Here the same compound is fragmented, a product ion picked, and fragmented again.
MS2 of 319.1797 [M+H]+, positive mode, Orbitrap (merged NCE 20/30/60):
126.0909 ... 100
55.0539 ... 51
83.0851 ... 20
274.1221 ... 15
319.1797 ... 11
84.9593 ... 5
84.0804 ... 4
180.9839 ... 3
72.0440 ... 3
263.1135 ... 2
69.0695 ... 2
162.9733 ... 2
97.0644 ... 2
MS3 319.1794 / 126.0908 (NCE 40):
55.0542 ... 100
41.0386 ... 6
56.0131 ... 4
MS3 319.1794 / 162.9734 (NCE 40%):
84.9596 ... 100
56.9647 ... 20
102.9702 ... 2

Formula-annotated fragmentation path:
C13H27N4O3S+, minus C6H15N3O2S gives C7H12NO+
Provide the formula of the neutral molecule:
C13H26N4O3S
Best-matching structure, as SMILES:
CC1CCN(C(=O)N2CCN(S(=O)(=O)N(C)C)CC2)CC1
